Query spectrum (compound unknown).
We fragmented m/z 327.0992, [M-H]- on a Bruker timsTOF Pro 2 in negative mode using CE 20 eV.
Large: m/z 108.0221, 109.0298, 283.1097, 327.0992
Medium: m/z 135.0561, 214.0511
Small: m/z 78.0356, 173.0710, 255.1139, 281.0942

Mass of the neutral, [M-H]- basis: 327.0992 + 1.0073 = 328.1065 Da
Candidate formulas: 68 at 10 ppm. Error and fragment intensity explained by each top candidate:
C17H16N2O5 +1.7 ppm, 89%
C15H18F2N2O2S +2.4 ppm, 89%
C9H20N4O7S +3.7 ppm, 89%
Fragment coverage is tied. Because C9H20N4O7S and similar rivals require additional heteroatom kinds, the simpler C17H16N2O5 is chosen (+1.7 ppm; RDBE 11).
Can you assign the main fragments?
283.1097 C16H15N2O3-, loss of carbon dioxide (CO2)
135.0561 C7H7N2O-, loss of C10H8O4
109.0298 C6H5O2-, loss of C11H10N2O3
108.0221 C6H4O2-, loss of C11H11N2O3
Our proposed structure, CN(CC1COc2ccccc2O1)C(=O)c1ccc(C(=O)O)nc1, matches the formula C17H16N2O5.
